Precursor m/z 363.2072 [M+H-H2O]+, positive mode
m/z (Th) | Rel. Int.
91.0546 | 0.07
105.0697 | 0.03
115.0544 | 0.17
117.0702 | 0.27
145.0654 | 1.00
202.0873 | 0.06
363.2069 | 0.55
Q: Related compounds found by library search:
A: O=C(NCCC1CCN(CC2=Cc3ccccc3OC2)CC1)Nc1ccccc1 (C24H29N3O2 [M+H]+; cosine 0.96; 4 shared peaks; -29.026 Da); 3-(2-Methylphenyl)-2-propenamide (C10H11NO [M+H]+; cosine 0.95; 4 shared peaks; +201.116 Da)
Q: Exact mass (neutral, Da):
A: 380.2100
Q: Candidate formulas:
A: C23H28N2O3 (+1.3 ppm), C15H29F5N2O3 (+1.7 ppm), C19H32F3O2P (+3.4 ppm), C13H26F6N6 (-4.8 ppm), C19H32N4S2 (+9.6 ppm); 52 CHNOPSFCl formulas within 10 ppm
Q: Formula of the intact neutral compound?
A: C23H28N2O3
Q: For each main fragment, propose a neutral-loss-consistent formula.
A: 202.0873 C12H12NO2+; 145.0654 C10H9O+; 117.0702 C9H9+; 115.0544 C9H7+; 91.0546 C7H7+
Q: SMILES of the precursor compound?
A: Cc1ccc(CC(CO)CNC(=O)CNC(=O)c2ccc3c(c2)CCC3)cc1
Q: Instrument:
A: Bruker timsTOF Pro 2
Q: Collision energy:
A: stepped 20/40/60 eV
Q: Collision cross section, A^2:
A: 195.6
